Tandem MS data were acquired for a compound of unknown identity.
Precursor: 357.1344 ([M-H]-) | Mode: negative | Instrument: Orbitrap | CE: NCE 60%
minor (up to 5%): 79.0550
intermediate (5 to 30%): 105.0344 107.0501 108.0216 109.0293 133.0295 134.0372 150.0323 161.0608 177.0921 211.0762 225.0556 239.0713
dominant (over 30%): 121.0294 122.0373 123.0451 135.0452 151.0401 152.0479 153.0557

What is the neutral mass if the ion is [M-H]-? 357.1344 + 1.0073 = 358.1417 Da.
Accurate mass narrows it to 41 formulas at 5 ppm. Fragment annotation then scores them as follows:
C20H22O6 +0.1 ppm, 100%
C13H22N6O4S -1.8 ppm, 100%
C13H19FN6O5 +4.4 ppm, 100%
Result: C20H22O6 (+0.1 ppm, RDBE 10). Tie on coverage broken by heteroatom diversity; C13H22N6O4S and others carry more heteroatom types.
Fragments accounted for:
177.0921 C11H13O2-, loss of C9H8O4
153.0557 C8H9O3-, loss of C12H12O3
152.0479 C8H8O3-, loss of C12H13O3
151.0401 C8H7O3-, loss of C12H14O3
150.0323 C8H6O3-, loss of C12H15O3
135.0452 C8H7O2-, loss of C12H14O4
123.0451 C7H7O2-, loss of C13H14O4
122.0373 C7H6O2-, loss of C13H15O4
121.0294 C7H5O2-, loss of C13H16O4
Rough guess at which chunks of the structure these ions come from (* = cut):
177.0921 *Oc1ccc(CC=C(C)C)c(O)c1*
153.0557 *Oc1c(O)cc(C)cc1CO
152.0479 *Oc1c(O)cc(C)cc1CO
151.0401 *Oc1c(O)cc(C)cc1CO
Biosynthetic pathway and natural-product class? Polyketides / Diphenyl ethers (DPEs)
Found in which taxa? Trichoderma harzianum, Talaromyces pinophilus
Matched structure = 2-Hydroxy-6-[2-hydroxy-6-(hydroxymethyl)-4-methyl-phenoxy]-3-(3-methylbut-2-enyl)benzoic acid, C20H22O6, CC(C)=CCc1ccc(Oc2c(O)cc(C)cc2CO)c(C(=O)O)c1O
